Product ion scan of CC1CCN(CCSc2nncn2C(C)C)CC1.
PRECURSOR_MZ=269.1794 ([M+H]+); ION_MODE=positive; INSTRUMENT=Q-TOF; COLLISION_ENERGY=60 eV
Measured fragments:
FAINT, <5%: 98.0957, 124.1129, 111.1048, 82.0651, 70.0652, 102.0118, 83.0857 | MODERATE, 5-30%: 69.0700, 96.0815, 128.0284 | INTENSE, >30%: 126.1281, 84.0811
